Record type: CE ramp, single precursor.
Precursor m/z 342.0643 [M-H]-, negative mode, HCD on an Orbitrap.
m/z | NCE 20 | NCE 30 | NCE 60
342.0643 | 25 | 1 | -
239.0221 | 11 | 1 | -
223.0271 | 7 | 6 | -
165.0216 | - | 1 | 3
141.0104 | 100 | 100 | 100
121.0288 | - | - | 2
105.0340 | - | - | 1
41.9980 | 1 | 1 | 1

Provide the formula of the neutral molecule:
C17H14ClN3O3
Annotated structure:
O(CC(=O)Nc1nonc1-c1ccccc1)c1ccc(Cl)cc1C
